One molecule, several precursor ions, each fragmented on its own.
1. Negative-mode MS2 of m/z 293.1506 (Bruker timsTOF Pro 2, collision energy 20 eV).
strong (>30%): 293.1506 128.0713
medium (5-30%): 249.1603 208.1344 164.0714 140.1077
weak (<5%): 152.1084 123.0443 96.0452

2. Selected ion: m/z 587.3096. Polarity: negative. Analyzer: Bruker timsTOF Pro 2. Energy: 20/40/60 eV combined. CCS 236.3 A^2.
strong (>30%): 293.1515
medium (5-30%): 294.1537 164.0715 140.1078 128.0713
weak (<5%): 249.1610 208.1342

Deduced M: 294.1579 from 293.1506 as [M-H]-, 294.1584 from 587.3096 as [2M-H]-.
1. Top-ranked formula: C15H22N2O4
2. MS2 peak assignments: from the [M-H]- precursor, 249.1603 C14H21N2O2-, 208.1344 C12H18NO2-, 164.0714 C9H10NO2-, 140.1077 C8H14NO-, 128.0713 C6H10NO2-
3. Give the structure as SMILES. Cc1noc(C)c1CC(C)C(=O)N1CCCCC1C(=O)O
4. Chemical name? 1-[3-(3,5-dimethyl-1,2-oxazol-4-yl)-2-methylpropanoyl]piperidine-2-carboxylic acid
